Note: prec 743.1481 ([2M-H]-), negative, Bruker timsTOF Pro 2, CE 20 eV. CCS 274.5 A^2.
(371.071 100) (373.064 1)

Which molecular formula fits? C18H16N2O5S
Identify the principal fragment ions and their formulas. 371.071 C18H15N2O5S-
